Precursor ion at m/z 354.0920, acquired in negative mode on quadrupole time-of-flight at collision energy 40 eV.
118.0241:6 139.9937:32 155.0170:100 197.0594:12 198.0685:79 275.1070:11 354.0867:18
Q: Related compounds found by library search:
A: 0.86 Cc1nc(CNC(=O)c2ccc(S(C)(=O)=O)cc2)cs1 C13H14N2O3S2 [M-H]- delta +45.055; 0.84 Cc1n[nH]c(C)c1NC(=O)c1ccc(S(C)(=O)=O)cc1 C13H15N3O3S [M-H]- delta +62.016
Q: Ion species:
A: [M-H]-
Q: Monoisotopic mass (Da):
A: 355.0991
Q: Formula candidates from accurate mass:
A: C18H17N3O3S (+0.6 ppm), C19H10FN7 (+3.1 ppm), C12H18N7O2PS (+3.5 ppm), C15H15F2N3O5 (+3.7 ppm), C15H19Cl2N5O (+7.4 ppm); 93 CHNOPSFCl formulas within 10 ppm
Q: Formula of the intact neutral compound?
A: C18H17N3O3S
Q: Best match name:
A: N-{3-[(1H-imidazol-1-yl)methyl]phenyl}-4-methanesulfonylbenzamide
Q: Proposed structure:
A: CS(=O)(=O)c1ccc(C(=O)Nc2cccc(Cn3ccnc3)c2)cc1
